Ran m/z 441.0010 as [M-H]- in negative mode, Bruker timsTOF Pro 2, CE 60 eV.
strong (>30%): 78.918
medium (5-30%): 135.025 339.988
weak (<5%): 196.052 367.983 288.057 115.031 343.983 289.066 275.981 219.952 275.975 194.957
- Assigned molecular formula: C19H12BrFN4O3
- MS2 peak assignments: 367.983 C17H8BrFN3O-; 288.057 C17H7FN3O-; 78.918 Br-
- Structure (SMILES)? O=C(O)CCc1nc2ccc(Br)cc2c2nc(=O)c(-c3ccc(F)cc3)nn12
